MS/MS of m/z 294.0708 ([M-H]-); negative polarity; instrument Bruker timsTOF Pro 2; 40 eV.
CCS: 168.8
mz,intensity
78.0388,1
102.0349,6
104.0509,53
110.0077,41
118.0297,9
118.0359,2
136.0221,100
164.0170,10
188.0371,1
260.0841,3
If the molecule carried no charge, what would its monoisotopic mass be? 295.0779. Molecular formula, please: C16H13N3OS. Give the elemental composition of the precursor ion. C16H12N3OS-. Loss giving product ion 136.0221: C9H6N2O. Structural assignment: N#Cc1ccc(N2CCC(Sc3ccncc3)C2=O)cc1.
